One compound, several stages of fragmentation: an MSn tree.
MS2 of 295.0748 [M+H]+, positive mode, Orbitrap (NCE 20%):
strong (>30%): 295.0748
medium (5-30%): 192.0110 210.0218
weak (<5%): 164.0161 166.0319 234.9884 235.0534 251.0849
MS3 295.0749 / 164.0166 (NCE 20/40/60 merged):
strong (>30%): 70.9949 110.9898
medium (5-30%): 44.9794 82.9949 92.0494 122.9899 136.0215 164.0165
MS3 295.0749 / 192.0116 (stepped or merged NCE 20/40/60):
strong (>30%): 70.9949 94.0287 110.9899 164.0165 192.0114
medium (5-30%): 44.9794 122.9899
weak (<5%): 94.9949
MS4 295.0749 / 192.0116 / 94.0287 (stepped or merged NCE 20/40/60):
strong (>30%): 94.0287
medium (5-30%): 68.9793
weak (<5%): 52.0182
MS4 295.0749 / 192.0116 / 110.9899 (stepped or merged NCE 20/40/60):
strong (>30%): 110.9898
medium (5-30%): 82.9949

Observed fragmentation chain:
C13H15N2O4S+, minus C5H9NO3 gives C8H6NOS+
C13H15N2O4S+, minus C4H9NO2 gives C9H6NO2S+, minus C4H2OS gives C5H4NO+
C13H15N2O4S+, minus C4H9NO2 gives C9H6NO2S+, minus C4H3NO gives C5H3OS+
From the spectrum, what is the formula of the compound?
C13H14N2O4S
Resolved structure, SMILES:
O=C(O)C(C)N(C)C(=O)c1nc(-c2ccco2)sc1C
